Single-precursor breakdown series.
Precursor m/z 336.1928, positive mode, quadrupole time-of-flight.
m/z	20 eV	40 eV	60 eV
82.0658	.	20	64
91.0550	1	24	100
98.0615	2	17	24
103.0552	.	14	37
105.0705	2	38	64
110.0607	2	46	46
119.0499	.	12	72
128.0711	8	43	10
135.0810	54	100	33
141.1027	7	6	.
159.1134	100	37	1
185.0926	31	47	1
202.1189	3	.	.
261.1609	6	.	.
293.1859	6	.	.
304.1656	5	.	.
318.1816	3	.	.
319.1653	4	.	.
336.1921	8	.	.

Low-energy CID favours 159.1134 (C7H15N2O2+), whereas high-energy CID favours 91.0550 (C7H7+).
- Precursor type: [M+H]+
- What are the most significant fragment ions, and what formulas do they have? 185.0926 C8H13N2O3+; 159.1134 C7H15N2O2+; 135.0810 C9H11O+; 128.0711 C6H10NO2+; 119.0499 C8H7O+; 110.0607 C6H8NO+; 105.0705 C8H9+; 103.0552 C8H7+
- Proposed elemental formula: C17H25N3O4
- Molecular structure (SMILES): CNC(=O)CC1CN(C(=O)NCc2ccc(COC)cc2)CC1O
- Known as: rac-(3R,4S)-3-hydroxy-N-{[4-(methoxymethyl)phenyl]methyl}-4-[(methylcarbamoyl)methyl]pyrrolidine-1-carboxamide
